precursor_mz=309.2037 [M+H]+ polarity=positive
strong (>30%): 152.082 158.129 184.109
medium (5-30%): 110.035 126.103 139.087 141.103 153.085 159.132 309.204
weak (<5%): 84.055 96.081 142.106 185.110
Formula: C14H24N6O2. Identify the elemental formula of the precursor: C14H25N6O2+. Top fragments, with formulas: 184.109 C8H14N3O2+, 158.129 C7H16N3O+, 152.082 C7H10N3O+. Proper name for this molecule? 2-[4-({[1-(propan-2-yl)-1H-pyrazol-5-yl]carbamoyl}amino)piperidin-1-yl]acetamide. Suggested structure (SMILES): CC(C)n1nccc1NC(=O)NC1CCN(CC(N)=O)CC1. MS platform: Bruker timsTOF Pro 2. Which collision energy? 20 eV. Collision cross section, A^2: 177.0.
